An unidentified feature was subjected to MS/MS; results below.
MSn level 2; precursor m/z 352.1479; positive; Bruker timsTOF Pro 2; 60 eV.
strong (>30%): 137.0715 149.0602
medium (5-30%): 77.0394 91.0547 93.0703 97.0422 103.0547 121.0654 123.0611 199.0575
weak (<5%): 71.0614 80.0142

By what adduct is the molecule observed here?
[M+H]+
Theoretical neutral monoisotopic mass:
351.1394
Give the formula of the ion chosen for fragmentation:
C17H20F2N3O3+
Precursor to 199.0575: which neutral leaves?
C7H11N3O
Best-fit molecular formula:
C17H19F2N3O3
Please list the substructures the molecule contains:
amide, benzene ring, pyrazole
Any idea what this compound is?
4-(difluoromethoxy)-3,5-dimethyl-N-({5H,6H,7H-pyrazolo[3,2-b][1,3]oxazin-2-yl}methyl)benzamide
Canonical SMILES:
Cc1cc(C(=O)NCc2cc3n(n2)CCCO3)cc(C)c1OC(F)F
